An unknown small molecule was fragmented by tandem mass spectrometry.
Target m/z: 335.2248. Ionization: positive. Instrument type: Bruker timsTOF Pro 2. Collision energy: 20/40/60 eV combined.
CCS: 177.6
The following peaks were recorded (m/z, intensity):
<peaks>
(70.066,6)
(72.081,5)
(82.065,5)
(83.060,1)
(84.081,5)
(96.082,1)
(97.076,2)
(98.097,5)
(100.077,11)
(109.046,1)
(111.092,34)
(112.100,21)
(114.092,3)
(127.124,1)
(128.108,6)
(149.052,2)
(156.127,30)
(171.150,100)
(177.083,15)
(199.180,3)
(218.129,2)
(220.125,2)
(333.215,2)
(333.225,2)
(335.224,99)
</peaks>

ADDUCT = [M+H]+
NEUTRAL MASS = 334.2169
FORMULA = C18H27FN4O
RDBE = 7
GROUPS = alcohol; tertiary amine; benzene ring; piperazine; imidazole; aryl fluoride
SMILES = CC(O)CN1CCN(Cc2nc3cc(F)ccc3n2CC)CC1C
